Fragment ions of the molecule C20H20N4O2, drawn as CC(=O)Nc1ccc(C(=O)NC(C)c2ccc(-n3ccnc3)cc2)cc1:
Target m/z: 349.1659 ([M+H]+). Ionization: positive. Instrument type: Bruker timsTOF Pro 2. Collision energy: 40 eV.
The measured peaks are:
strong (>30%): 171.092 172.088 349.167
medium (5-30%): 120.045 144.082 145.078 156.069 172.100 307.155 331.157
weak (<5%): 117.071 144.069 162.055
